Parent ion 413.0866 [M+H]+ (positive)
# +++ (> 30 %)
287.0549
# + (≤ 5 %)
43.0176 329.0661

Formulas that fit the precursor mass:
C14H17Cl2F3N6O (+0.1 ppm), C21H16O9 (-0.3 ppm), C25H14ClFN2O (+3.5 ppm), C15H12ClF3N8O (+4.5 ppm); 134 CHNOPSFCl formulas within 5 ppm
Formula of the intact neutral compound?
C21H16O9
NP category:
Shikimates and Phenylpropanoids > Flavonoids > Flavonols
Write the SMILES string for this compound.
CC(=O)Oc1ccc(-c2oc3cc(OC(C)=O)cc(O)c3c(=O)c2OC(C)=O)cc1
Chemical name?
3,7,4'-Tri-O-Acetyl Kaempferol
Reported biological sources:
Tetrapanax papyrifer
MS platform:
Orbitrap ID-X
Collision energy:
NCE 60
